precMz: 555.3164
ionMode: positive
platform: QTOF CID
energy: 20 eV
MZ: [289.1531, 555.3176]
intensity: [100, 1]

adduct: [2M+Na]+
formula: C14H22N2O3
fragments: 289.1531 C14H22N2NaO3+
